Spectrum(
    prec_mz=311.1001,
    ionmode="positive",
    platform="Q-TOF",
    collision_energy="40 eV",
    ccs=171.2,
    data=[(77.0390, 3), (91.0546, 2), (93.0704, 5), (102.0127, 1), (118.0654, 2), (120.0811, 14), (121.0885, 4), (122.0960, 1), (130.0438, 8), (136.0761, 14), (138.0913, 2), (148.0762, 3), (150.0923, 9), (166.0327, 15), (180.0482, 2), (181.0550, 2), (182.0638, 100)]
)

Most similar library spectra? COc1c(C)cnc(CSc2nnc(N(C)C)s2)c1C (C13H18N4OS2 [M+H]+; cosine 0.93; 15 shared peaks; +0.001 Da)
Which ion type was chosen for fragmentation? [M+H]+
Give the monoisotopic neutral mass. 310.0922
What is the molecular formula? C13H18N4OS2
Identify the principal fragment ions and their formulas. 182.0638 C9H12NOS+, 166.0327 C8H8NOS+, 120.0811 C8H10N+
Q: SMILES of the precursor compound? CCNc1nnc(SCc2ncc(C)c(OC)c2C)s1
